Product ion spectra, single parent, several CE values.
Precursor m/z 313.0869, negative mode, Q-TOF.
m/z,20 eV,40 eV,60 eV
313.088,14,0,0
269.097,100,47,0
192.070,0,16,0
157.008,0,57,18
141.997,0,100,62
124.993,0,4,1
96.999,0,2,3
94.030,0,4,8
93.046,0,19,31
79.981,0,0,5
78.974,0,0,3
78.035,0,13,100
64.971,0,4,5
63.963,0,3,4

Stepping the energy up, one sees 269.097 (C12H17N2O3S-) lose its lead to 78.035 (C5H4N-).
ADDUCT: [M-H]-
FORMULA: C13H18N2O5S
SMILES: CC1(C)OCCC1CNS(=O)(=O)c1ccc(C(=O)O)nc1
